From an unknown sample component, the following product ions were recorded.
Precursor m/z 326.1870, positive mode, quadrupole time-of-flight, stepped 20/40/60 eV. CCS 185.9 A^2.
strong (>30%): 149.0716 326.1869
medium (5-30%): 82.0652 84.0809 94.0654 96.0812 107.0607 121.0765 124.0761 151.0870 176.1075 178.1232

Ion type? [M+H]+. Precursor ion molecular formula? C19H24N3O2+. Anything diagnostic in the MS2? 84.0809 = tetrahydropyridinium (piperidine type). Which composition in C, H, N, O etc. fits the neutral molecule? C19H23N3O2. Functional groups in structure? amide; benzene ring; piperidine; pyrimidine. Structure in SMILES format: CC(C)c1ncncc1C(=O)N1CCC(Oc2ccccc2)CC1.
